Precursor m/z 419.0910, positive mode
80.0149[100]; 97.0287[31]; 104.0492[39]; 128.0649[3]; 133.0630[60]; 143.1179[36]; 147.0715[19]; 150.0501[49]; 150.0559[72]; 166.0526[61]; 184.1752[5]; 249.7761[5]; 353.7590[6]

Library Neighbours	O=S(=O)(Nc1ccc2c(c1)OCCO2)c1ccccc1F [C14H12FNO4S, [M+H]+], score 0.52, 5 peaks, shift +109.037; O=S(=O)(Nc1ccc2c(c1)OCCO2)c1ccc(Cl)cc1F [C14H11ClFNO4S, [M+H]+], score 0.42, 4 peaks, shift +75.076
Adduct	[M+H]+
Neutral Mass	418.0835
Formula	C19H18N2O7S
Precursor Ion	C19H19N2O7S+
Smiles	O=C(O)C1CC(=O)N(c2ccc(S(=O)(=O)Nc3ccc4c(c3)OCCO4)cc2)C1
Instrument	Bruker timsTOF Pro 2
Collision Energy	60 eV
Ccs	204.1
